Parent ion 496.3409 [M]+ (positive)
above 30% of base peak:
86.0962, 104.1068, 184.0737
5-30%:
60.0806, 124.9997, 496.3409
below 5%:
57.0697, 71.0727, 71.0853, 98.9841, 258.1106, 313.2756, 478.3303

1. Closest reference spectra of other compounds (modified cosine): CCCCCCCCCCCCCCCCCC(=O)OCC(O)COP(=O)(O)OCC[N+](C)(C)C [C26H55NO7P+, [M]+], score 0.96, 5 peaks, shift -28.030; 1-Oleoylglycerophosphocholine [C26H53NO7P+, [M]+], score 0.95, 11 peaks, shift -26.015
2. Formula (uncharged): C24H51NO7P+
3. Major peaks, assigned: 184.0737 C5H15NO4P+, 104.1068 C5H14NO+, 86.0962 C5H12N+
4. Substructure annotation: ester; alcohol; quaternary ammonium; phosphate; long alkyl chain
5. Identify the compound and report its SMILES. CCCCCCCCCCCCCCCC(=O)OCC(O)COP(=O)(O)OCC[N+](C)(C)C
6. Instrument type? Orbitrap ID-X
7. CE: stepped or merged NCE 20/30/60
